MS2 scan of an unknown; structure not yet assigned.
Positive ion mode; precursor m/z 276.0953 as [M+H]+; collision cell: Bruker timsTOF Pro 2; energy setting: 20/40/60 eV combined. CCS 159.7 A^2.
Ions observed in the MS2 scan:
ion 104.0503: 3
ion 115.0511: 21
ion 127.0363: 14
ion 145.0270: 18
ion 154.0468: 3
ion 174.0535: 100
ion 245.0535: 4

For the [M+H]+ case the neutral comes to 276.0953 - 1.0073 = 275.0880 Da.
Only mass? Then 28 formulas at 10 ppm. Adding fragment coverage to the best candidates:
C9H9N9O2 +0.4 ppm, 100%
C11H12F3N3O2 -0.5 ppm, 100%
C8H13F4N3O3 -4.7 ppm, 98%
C8H14ClN7O2 -6.3 ppm, 100%
C13H13N3O4 -9.4 ppm, 98%
Both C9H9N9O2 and C11H12F3N3O2 rationalize the MS/MS pattern to the same extent, and the correct formula is C11H12F3N3O2 (-0.5 ppm, RDBE 6).
Formulas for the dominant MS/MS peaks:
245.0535 C10H8F3N2O2+, loss of methylamine (CH5N)
174.0535 C8H7F3N+, loss of C3H6N2O2
145.0270 C7H4F3+, loss of C4H9N3O2
115.0511 C4H7N2O2+, loss of C7H6F3N
Q: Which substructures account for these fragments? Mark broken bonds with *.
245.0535 *C(=O)NC(=O)CNc1cccc(C(F)(F)F)c1
174.0535 *CNc1cccc(C(F)(F)F)c1
145.0270 *c1cccc(C(F)(F)F)c1
115.0511 *CC(=O)NC(=O)NC
Spectrum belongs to 3-methyl-1-(2-{[3-(trifluoromethyl)phenyl]amino}acetyl)urea (C11H12F3N3O2); structure given as CNC(=O)NC(=O)CNc1cccc(C(F)(F)F)c1.
